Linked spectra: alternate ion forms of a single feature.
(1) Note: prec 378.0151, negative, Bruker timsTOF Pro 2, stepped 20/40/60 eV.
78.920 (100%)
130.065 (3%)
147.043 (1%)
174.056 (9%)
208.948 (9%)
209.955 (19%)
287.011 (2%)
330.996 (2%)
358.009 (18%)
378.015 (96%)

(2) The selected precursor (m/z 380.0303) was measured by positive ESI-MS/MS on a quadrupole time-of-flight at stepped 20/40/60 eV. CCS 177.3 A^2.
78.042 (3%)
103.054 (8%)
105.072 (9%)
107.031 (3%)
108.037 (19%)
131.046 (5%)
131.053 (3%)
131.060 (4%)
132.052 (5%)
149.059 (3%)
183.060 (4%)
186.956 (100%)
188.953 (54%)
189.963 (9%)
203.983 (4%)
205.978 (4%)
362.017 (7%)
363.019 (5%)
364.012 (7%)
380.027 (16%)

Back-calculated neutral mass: 379.0224 from 378.0151 as [M-H]-, 379.0230 from 380.0303 as [M+H]+.
FORMULA	C17H15BrFNO3
FRAGMENTS	from the [M+H]+ precursor, 362.017 C17H14BrFNO2+; 203.983 C7H8BrFN+; 186.956 C7H5BrF+; 108.037 C7H5F+; 103.054 C8H7+
SMILES	N(Cc1cc(Br)ccc1F)C(=O)CCc1ccc(C(=O)O)cc1
